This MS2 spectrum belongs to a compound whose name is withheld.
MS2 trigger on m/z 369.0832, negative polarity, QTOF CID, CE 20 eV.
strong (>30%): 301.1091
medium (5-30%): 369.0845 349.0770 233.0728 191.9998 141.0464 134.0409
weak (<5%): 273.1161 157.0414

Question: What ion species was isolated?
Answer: [M-H]-
Question: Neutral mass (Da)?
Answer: 370.0900
Question: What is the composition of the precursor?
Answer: C18H14FN4O2S-
Question: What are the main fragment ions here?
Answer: 349.0770 C18H13N4O2S-; 191.9998 C8H4N2O2S-; 141.0464 C9H5N2-
Question: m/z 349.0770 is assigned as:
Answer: C18H13N4O2S-
Question: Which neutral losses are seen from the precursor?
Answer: FH (hydrogen fluoride) to 349.0770
Question: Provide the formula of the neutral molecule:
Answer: C18H15FN4O2S
Question: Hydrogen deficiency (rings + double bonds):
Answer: 13
Question: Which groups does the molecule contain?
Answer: nitrile; sulfonamide; benzene ring; imidazole; aryl fluoride
Question: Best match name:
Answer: 1-(4-cyano-2-fluorophenyl)-N-{[2-(1H-imidazol-1-yl)phenyl]methyl}methanesulfonamide
Question: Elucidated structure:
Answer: N#Cc1ccc(CS(=O)(=O)NCc2ccccc2-n2ccnc2)c(F)c1
